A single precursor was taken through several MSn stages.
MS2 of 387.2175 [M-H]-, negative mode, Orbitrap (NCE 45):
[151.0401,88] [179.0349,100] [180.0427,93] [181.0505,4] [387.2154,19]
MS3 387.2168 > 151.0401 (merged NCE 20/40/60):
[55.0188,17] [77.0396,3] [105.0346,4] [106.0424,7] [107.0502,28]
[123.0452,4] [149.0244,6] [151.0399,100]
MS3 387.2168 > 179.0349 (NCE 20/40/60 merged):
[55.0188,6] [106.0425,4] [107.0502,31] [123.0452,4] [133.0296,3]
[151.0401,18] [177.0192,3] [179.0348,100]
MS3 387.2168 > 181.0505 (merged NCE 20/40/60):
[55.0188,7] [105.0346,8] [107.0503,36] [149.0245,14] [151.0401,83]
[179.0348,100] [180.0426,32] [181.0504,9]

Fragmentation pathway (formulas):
C23H31O5- -(C15H24O2)-> C8H7O3-
C23H31O5- -(C14H24O)-> C9H7O4-
C23H31O5- -(C14H22O)-> C9H9O4-
formula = C23H32O5
class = Organic oxygen compounds > Organooxygen compounds > Carbonyl compounds
name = Myrothecisin D
smiles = CC1CCC2C(=CCC(O)C2(C)C)C1(C)Cc1c(O)cc(CO)c(C=O)c1O
